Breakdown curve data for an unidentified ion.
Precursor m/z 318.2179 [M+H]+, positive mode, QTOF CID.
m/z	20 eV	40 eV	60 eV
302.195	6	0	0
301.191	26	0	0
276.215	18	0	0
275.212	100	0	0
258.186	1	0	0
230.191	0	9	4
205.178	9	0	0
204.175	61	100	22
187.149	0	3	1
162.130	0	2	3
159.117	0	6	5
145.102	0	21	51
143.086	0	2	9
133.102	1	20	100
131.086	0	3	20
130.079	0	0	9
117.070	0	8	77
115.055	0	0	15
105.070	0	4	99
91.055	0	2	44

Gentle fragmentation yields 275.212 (C17H27N2O+) as the main ion, while stronger fragmentation makes 133.102 (C10H13+) the main ion.
fragments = 301.191 C18H25N2O2+; 275.212 C17H27N2O+; 204.175 C14H22N+; 145.102 C11H13+; 133.102 C10H13+; 131.086 C10H11+; 117.070 C9H9+; 115.055 C9H7+
formula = C18H27N3O2
smiles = CC(NC(N)=O)C(=O)N1CCC(Cc2ccc(C(C)C)cc2)C1
